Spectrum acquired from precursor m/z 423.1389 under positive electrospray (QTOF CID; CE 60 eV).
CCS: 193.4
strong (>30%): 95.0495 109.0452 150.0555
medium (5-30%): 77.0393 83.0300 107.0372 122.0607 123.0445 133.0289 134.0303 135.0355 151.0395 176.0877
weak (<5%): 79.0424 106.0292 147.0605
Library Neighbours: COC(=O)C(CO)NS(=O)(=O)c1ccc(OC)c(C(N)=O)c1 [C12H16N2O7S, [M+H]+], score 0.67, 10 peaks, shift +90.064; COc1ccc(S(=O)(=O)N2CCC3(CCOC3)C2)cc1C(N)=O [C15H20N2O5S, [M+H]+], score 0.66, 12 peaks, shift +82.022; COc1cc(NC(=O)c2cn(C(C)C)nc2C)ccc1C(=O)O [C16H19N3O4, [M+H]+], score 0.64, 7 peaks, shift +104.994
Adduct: [M+H]+
Formula: C20H23FN2O5S
Diagnostic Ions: 109.0452 = fluorobenzyl
Smiles: COc1ccc(S(=O)(=O)N2CCC(CO)(Cc3ccc(F)cc3)C2)cc1C(N)=O
